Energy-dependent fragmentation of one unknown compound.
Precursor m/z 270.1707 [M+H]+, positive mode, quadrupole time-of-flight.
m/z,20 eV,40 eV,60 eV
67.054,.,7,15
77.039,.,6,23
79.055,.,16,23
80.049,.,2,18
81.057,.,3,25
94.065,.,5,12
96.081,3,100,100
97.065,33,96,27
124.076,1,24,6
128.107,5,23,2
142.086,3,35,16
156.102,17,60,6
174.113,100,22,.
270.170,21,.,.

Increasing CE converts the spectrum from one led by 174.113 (C8H16NO3+) to one led by 96.081 (C6H10N+).
Neutral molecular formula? C14H23NO4
Propose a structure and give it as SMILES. COCC1(C(=O)O)CCN(C(=O)C2CC2(C)C)CC1
